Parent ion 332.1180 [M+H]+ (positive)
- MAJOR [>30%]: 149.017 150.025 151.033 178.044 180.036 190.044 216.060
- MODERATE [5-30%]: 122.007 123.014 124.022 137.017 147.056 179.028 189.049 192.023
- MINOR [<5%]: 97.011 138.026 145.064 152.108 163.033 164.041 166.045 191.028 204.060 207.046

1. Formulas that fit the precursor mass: C13H11F2N9 (+0.5 ppm), C9H16F3N5O5 (+1.1 ppm), C15H17N5O2S (+1.3 ppm); 58 CHNOPSFCl formulas within 10 ppm
2. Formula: C15H17N5O2S
3. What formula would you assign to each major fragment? 216.060 C11H10N3S+, 190.044 C9H8N3S+, 178.044 C8H8N3S+, 151.033 C7H7N2S+, 150.025 C7H6N2S+, 149.017 C7H5N2S+, 147.056 C8H7N2O+, 137.017 C6H5N2S+
4. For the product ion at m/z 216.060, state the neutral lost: C4H8N2O2
5. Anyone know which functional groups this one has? methoxy; pyrrolidine; thiophene; pyrimidine
6. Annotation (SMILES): COC1CC(c2nnc(C)o2)N(c2ncnc3sc(C)cc23)C1
7. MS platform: Bruker timsTOF Pro 2
8. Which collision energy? 60 eV
9. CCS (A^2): 178.7
